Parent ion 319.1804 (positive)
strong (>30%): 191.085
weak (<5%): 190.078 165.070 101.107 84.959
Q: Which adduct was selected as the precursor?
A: [M+H]+
Q: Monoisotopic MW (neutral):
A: 318.1732
Q: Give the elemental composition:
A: C21H22N2O
Q: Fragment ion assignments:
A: 191.085 C15H11+; 101.107 C5H13N2+
Q: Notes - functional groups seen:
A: amide; tertiary amine; benzene ring; piperazine
Q: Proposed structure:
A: CN1CCN(C(=O)C2c3ccccc3C=Cc3ccccc32)CC1
Q: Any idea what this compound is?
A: 1-(5H-dibenzo[a,d]cyclohepten-5-ylcarbonyl)-4-methylpiperazine
Q: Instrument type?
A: Orbitrap ID-X
Q: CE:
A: NCE 60%
